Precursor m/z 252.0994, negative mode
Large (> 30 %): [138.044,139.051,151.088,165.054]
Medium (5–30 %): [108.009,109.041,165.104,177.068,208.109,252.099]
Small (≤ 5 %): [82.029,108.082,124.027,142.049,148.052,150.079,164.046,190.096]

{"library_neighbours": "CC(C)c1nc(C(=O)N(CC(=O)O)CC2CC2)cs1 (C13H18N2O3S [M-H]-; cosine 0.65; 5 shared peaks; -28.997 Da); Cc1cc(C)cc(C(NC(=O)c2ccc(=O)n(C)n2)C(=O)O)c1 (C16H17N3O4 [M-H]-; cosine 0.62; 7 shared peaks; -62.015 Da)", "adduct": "[M-H]-", "neutral_mass": "253.1063", "formula": "C11H15N3O4", "fragments": "208.109 C10H14N3O2-, 177.068 C9H9N2O2-, 139.051 C6H7N2O2-, 138.044 C6H6N2O2-, 109.041 C5H5N2O-", "smiles": "CC(C)C(NC(=O)c1ccc(=O)n(C)n1)C(=O)O", "instrument": "Bruker timsTOF Pro 2", "collision_energy": "20 eV", "ccs": "162.4"}
